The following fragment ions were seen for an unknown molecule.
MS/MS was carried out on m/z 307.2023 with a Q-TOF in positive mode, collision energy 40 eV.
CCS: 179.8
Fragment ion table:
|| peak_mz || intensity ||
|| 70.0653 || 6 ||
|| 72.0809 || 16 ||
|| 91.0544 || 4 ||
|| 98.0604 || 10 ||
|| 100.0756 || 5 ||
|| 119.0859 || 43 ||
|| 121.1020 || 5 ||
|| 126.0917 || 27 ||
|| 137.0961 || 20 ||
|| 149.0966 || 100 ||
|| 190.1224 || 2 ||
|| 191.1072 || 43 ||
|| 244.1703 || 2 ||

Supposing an [M+H]+ ion, M works out to 307.2023 - 1.0073 = 306.1950 Da.
A 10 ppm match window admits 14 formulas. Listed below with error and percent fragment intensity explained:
C10H26N8OS 0.0 ppm, 47%
C17H26N2O3 +2.2 ppm, 99%
C11H27N6O2P +5.6 ppm, 47%
C10H23FN8O2 +7.3 ppm, 47%
Flag: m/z 244.1703 has no C10H26N8OS-derived formula; C17H26N2O3 gives C16H22NO+.
Most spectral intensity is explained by C17H26N2O3; it sits at +2.2 ppm with RDBE 6.
Going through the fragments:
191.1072 C12H15O2+, loss of C5H12N2O
149.0966 C10H13O+, loss of C7H14N2O2
137.0961 C9H13O+, loss of C8H14N2O2
126.0917 C7H12NO+, loss of C10H15NO2
121.1020 C9H13+, loss of C8H14N2O3
119.0859 C9H11+, loss of C8H16N2O3
98.0604 C5H8NO+, loss of C12H19NO2
72.0809 C4H10N+, loss of C13H17NO3
70.0653 C4H8N+, loss of C13H19NO3
In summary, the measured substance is Cc1cc(C)c(C)c(OCCC(=O)NCC(C)(C)C(N)=O)c1, of composition C17H26N2O3.
